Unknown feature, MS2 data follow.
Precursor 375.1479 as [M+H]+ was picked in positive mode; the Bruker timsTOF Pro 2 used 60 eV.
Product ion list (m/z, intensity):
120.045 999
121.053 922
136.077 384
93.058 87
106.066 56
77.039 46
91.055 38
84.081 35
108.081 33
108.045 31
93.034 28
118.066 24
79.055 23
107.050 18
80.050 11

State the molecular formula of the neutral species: C20H23ClN2O3. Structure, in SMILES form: COc1ccccc1NCC(=O)N1CCC(Oc2ccccc2Cl)CC1.
